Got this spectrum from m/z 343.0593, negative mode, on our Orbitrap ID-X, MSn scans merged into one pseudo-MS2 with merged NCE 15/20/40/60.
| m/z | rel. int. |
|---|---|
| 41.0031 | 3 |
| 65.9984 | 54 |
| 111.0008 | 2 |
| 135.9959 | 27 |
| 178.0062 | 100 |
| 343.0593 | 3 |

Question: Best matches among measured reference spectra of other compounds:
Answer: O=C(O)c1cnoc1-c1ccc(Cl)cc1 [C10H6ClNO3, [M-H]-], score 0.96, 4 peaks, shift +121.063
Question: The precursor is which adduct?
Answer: [M-H]-
Question: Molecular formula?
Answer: C16H13ClN4O3
Question: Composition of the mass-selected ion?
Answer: C16H12ClN4O3-
Question: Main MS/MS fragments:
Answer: 178.0062 C9H5ClNO-; 65.9984 C3NO-
Question: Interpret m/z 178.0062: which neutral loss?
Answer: C7H7N3O2
Question: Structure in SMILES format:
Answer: o1nc(CNC(=O)c2ccc(=O)n(C)n2)cc1-c1ccc(Cl)cc1
